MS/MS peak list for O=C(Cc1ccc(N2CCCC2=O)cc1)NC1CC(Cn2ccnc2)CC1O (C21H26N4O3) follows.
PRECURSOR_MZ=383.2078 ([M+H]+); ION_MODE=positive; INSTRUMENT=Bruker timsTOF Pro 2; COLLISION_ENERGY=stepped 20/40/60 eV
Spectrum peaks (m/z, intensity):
large [> 30 %]: 383.209; 174.092; 96.081 | medium [5–30 %]: 315.170; 202.087; 106.065; 69.045 | small [≤ 5 %]: 219.113; 131.086; 114.092; 97.065; 81.057; 79.054
CCS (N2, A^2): 187.6
